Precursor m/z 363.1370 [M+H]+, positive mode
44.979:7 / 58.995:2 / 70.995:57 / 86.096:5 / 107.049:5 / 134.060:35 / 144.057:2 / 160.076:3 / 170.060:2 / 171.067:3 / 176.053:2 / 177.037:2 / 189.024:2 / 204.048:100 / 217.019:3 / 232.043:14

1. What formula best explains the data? C18H22N2O4S
2. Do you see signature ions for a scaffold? 86.096 = leucine/isoleucine immonium
3. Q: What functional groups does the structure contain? carboxylic acid; amide; methoxy; benzene ring; thiazole
4. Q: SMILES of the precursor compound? COc1ccccc1-c1nc(CC(=O)NC(CC(C)C)C(=O)O)cs1
5. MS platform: Orbitrap ID-X
6. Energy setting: NCE 60
